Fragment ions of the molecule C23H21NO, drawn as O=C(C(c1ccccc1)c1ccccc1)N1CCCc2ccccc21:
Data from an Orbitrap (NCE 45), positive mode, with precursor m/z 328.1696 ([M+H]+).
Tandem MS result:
<pre>
[167.0854,100] C13H11+
[172.0756,72] C11H10NO+
[134.0963,42] C9H12N+
[106.0650,31] C7H8N+
[194.0962,17] C14H12N+
[222.1277,9] C16H16N+
[250.1225,3] C17H16NO+
[328.1688,3] C23H22NO+
[160.0755,3] C10H10NO+
[165.0699,2] C13H9+
[132.0807,2] C9H10N+
</pre>
